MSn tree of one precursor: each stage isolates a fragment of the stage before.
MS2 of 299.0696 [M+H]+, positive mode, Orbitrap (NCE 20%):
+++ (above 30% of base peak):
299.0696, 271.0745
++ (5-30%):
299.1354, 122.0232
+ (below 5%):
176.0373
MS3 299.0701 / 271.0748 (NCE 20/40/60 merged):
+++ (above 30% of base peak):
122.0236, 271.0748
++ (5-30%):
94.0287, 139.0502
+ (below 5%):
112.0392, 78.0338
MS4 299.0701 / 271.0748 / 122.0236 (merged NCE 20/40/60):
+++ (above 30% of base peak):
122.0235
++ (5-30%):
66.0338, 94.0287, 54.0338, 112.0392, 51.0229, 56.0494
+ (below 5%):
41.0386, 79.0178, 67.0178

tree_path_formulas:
C12H15N2O5S+, minus CO gives C11H15N2O4S+, minus C5H11NO2S gives C6H4NO2+
- State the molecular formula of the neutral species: C12H14N2O5S
- Deduced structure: O=C(NC1CCCS(=O)(=O)C1)c1ccc(C(=O)O)nc1
- Record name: 5-[(1,1-dioxo-1lambda6-thian-3-yl)carbamoyl]pyridine-2-carboxylic acid
